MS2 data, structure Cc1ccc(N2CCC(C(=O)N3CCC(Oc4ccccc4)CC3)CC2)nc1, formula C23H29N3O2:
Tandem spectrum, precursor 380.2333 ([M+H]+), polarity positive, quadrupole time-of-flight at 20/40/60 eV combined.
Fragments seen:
* 380.2348: 100 (C23H30N3O2+)
* 203.1184: 68 (C12H15N2O+)
* 185.1078: 7 (C12H13N2+)
* 178.1230: 2 (C11H16NO+)
* 175.1234: 28 (C11H15N2+)
* 173.1078: 11 (C11H13N2+)
* 159.0922: 3 (C10H11N2+)
* 147.0923: 13 (C9H11N2+)
* 135.0921: 6 (C8H11N2+)
* 133.0765: 3 (C8H9N2+)
* 121.0765: 60 (C7H9N2+)
* 109.0765: 5 (C6H9N2+)
* 92.0502: 7 (C6H6N+)
* 84.0815: 2 (C5H10N+)
